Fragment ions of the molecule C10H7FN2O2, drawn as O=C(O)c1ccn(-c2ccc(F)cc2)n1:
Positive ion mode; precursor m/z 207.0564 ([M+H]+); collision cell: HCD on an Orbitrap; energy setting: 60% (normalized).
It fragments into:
> 107.0290, 403
> 113.0395, 140
> 114.0336, 157
> 123.0351, 133
> 134.0399, 999
> 152.0505, 180
> 160.0431, 392
> 207.0568, 146
